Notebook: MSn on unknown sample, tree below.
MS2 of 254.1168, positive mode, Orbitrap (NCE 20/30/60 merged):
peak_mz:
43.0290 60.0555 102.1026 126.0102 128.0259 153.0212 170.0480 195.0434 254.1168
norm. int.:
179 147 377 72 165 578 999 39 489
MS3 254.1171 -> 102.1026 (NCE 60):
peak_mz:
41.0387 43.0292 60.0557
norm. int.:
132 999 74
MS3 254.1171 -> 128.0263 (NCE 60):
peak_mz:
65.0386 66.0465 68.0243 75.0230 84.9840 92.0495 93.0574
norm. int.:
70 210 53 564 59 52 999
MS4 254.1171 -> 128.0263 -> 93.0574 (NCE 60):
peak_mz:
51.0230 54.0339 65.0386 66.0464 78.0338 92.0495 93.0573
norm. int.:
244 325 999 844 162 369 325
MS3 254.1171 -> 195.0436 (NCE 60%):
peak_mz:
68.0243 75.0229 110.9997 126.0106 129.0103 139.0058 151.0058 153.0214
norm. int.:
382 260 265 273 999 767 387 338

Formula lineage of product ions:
C11H17ClN5+ -(C5H10N4)-> C6H7ClN+ -(Cl)-> C6H7N+
C11H17ClN5+ -(C3H9N)-> C8H8ClN4+
Name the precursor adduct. [M+H]+. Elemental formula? C11H16ClN5. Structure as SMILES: CC(C)N=C(N)N=C(N)Nc1ccc(Cl)cc1. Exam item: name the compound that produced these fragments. chlorguanide.
